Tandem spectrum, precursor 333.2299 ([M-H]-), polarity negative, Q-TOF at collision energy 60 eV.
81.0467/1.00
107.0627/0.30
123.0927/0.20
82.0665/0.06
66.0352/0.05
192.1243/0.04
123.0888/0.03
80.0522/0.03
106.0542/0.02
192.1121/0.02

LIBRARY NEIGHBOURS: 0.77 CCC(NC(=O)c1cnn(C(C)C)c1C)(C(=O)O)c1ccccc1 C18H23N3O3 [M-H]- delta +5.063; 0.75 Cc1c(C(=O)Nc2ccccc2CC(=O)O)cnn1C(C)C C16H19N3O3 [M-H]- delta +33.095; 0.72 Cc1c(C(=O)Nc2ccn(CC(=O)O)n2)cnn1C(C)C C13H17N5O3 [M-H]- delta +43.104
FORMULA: C18H30N4O2
SMILES: C1(CN2CCC(NC(=O)c3cc(CC(C)C)n[nH]3)CC2)CCOC1
